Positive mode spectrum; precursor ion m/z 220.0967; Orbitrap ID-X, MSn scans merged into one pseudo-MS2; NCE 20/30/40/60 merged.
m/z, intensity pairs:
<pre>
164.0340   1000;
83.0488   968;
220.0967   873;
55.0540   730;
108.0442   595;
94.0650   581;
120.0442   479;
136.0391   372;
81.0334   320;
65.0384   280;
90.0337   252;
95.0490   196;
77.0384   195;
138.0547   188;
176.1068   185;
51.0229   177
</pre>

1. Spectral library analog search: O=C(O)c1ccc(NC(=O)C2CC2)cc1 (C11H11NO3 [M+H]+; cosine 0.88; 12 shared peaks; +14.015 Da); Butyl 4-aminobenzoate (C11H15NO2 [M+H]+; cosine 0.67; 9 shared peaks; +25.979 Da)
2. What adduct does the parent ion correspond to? [M+H]+
3. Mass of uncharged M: 219.0895
4. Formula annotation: C12H13NO3
5. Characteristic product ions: 77.0384 = phenyl
6. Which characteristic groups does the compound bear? carboxylic acid, amide, benzene ring
7. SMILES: CC1CC1C(=O)Nc1ccc(C(=O)O)cc1
